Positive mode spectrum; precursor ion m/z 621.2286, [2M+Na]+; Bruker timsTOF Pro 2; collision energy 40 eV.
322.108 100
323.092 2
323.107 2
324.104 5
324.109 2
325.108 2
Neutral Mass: 299.1191
Formula: C14H21NO4S
Rdbe: 5
